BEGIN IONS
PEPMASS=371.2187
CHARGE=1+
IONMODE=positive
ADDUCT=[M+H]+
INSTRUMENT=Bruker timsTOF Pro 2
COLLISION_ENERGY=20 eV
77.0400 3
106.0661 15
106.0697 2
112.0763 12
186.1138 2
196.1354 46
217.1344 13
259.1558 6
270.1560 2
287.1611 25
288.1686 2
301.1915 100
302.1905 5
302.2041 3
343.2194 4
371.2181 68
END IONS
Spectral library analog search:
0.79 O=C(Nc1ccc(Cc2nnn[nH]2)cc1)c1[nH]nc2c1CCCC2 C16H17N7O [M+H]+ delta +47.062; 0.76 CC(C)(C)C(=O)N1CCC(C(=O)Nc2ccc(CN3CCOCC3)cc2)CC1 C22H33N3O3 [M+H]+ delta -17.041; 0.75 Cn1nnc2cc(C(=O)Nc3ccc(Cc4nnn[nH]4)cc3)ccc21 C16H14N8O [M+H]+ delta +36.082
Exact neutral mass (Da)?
370.2117
Formulas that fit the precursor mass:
C19H26N6O2 (-0.8 ppm), C13H32Cl2N8 (-3.4 ppm), C13H31ClN6O4 (+5.1 ppm); 48 CHNOPSFCl formulas within 10 ppm
Composition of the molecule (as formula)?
C19H26N6O2
Assign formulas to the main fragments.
301.1915 C18H25N2O2+, 287.1611 C14H19N6O+, 217.1344 C13H17N2O+, 196.1354 C11H18NO2+, 112.0763 C6H10NO+, 106.0661 C7H8N+
Anything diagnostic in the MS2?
77.0400 = phenyl
Can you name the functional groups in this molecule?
amide, benzene ring, piperidine
Translate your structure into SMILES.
CC(C)(C)C(=O)N1CCC(C(=O)Nc2ccc(Cc3nnn[nH]3)cc2)CC1
